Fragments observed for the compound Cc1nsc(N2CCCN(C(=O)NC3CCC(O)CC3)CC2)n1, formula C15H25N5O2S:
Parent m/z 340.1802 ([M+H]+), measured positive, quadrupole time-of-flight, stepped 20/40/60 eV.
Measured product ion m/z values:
mass = np.array([115.0332,128.0285,142.0443,156.0598,197.0497,199.1017,225.0815,340.1801])
intensity = np.array([0.062,0.058,0.099,0.187,0.064,1.000,0.137,0.650])
Collision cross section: 176.0
